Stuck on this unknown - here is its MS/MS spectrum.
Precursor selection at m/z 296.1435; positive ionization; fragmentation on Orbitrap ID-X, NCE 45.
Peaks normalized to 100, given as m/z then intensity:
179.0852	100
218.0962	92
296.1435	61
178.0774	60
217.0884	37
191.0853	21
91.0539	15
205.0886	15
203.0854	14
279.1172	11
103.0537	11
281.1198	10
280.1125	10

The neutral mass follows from [M+H-H2O]+ as 296.1435 + 17.0033 = 313.1468 Da.
Filtering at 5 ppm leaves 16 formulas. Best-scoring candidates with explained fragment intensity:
C22H19NO +0.4 ppm, 100%
C12H17F2N7O +1.7 ppm, 100%
C9H18F3N7O2 -2.0 ppm, 82%
C19H20FNO2 -3.3 ppm, 100%
Equal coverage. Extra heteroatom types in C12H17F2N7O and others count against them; C22H19NO stands (+0.4 ppm, RDBE 14).
Annotated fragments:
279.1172 C22H15+, loss of ammonia (H3N)
218.0962 C16H12N+, loss of benzene (C6H6)
217.0884 C16H11N+, loss of C6H7
203.0854 C16H11+, loss of C6H7N
179.0852 C14H11+, loss of C8H7N
178.0774 C14H10+, loss of C8H8N
103.0537 C8H7+, loss of C14H11N
91.0539 C7H7+, loss of C15H11N
Give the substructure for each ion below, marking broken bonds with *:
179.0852 *CC(*)(c1ccccc1)c1ccccc1
178.0774 *CC(*)(c1ccccc1)c1ccccc1
The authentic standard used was 2-(1H-indol-3-yl)-1,1-diphenylethanol, C22H19NO, SMILES OC(Cc1c[nH]c2ccccc12)(c1ccccc1)c1ccccc1.
